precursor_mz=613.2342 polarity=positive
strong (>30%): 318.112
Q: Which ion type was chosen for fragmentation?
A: [2M+Na]+
Q: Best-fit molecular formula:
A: C15H18FNO4
Q: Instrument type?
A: Bruker timsTOF Pro 2
Q: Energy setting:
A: 20 eV
Q: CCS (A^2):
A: 234.1
